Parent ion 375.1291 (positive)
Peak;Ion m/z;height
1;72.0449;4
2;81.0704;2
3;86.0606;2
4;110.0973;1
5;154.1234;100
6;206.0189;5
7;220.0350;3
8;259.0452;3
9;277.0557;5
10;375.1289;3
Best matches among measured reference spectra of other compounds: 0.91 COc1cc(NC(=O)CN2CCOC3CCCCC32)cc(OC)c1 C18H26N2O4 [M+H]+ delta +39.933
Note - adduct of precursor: [M+H]+
So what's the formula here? C17H21ClF2N2O3
Annotated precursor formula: C17H22ClF2N2O3+
Structure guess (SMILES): O=C(CN1CCOC2CCCCC21)Nc1ccc(OC(F)F)c(Cl)c1
Instrument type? Bruker timsTOF Pro 2
Collision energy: 40 eV
CCS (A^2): 188.2
